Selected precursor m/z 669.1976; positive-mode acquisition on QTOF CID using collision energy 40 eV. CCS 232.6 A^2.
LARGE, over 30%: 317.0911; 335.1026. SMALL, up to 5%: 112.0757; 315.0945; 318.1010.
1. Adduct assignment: [2M+H]+
2. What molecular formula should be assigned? C14H14F4N2O3
3. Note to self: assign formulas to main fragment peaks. 317.0911 C14H13F4N2O2+
4. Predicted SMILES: O=C1CCCC(CNC(=O)c2c(F)ccc(OC(F)F)c2F)N1
